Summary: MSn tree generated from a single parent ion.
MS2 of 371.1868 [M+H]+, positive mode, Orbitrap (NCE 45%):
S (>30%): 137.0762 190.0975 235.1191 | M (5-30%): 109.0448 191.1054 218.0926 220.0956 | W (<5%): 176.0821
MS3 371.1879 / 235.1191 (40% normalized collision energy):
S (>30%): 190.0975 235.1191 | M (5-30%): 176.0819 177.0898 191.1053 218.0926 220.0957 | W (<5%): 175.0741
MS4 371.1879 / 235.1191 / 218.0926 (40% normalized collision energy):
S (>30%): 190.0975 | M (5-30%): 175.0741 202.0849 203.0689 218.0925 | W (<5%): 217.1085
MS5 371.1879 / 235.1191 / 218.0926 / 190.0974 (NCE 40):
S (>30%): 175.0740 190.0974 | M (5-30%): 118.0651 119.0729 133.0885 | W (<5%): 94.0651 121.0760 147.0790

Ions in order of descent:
C20H24FN4O2+, minus C9H9F gives C11H15N4O2+, minus H3N gives C11H12N3O2+, minus CO gives C10H12N3O+
MolecularFormula: C20H23FN4O2. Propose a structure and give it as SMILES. c1(C)c(CC(=O)NC(C)(C)c2ccc(F)cc2)c(C)nc2c1c(=O)[nH]n2C.
